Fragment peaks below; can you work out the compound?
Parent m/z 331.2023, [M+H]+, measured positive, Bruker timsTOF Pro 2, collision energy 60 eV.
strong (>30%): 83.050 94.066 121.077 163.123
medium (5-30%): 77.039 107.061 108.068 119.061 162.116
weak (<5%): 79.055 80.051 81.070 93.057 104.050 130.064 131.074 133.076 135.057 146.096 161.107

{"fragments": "163.123 C10H15N2+; 162.116 C10H14N2+; 121.077 C7H9N2+; 119.061 C7H7N2+; 108.068 C6H8N2+; 107.061 C6H7N2+; 94.066 C6H8N+; 83.050 C5H7O+", "diagnostic_ions": "77.039 = phenyl", "formula": "C19H26N2O3", "groups": "amide; benzene ring", "smiles": "CC(=O)N1CC(C)CN(C(=O)CC2CCOCC2)c2ccccc21"}
